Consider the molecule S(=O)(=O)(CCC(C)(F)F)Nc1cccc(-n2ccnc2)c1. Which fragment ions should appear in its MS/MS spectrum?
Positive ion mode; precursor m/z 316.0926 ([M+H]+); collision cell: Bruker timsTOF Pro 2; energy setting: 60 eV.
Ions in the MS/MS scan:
tall [over 30%] at m/z 132.068 / 159.079.
medium [5 to 30%] at m/z 91.042 [C6H5N+] / 104.050 / 105.057 / 131.061 / 158.072 [C9H8N3+].
short [up to 5%] at m/z 92.049 [C6H6N+] / 106.053 / 119.061.
